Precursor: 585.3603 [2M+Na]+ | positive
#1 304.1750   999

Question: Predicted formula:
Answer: C13H23N5O2
Question: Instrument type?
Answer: Bruker timsTOF Pro 2
Question: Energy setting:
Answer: 40 eV
Question: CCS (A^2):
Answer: 234.8
